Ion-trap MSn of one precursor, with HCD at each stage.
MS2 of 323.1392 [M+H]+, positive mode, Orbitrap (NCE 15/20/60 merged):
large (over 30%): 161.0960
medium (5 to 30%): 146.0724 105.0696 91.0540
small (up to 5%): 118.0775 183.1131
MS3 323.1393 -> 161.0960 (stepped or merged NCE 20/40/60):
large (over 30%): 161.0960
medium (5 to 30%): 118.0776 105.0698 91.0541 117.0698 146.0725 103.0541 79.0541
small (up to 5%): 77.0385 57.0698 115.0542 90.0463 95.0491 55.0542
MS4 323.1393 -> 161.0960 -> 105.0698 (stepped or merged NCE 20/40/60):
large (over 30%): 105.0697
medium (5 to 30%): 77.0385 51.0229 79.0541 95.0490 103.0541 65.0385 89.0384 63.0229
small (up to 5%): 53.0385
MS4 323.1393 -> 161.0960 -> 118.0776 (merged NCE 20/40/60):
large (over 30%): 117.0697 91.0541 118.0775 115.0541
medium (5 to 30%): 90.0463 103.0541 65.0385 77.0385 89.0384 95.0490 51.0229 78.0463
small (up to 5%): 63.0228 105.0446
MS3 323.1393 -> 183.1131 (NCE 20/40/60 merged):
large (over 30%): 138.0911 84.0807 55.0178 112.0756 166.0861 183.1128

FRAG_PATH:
C19H19N2O3+ -(C8H6N2O2)-> C11H13O+ -(C3H4O)-> C8H9+
C19H19N2O3+ -(C8H6N2O2)-> C11H13O+ -(C2H3O)-> C9H10+
1. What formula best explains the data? C19H18N2O3
2. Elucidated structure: CC(C)(C)c1ccc(C(=O)NN2C(=O)c3ccccc3C2=O)cc1
